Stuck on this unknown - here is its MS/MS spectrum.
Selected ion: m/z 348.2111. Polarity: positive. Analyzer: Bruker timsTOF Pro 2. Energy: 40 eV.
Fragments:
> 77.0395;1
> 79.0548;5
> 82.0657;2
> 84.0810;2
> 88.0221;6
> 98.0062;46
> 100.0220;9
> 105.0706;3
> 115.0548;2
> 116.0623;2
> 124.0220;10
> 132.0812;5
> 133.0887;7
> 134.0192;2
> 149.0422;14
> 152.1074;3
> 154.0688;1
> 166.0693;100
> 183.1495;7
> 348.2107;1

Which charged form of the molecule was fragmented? [M+H]+
Formula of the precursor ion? C19H30N3OS+
What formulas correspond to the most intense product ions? 166.0693 C9H12NS+, 149.0422 C9H9S+, 98.0062 C4H4NS+
Predicted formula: C19H29N3OS
Write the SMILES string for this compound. O=C1CCCCN1C1CCN(Cc2cnc(C3CCCC3)s2)CC1
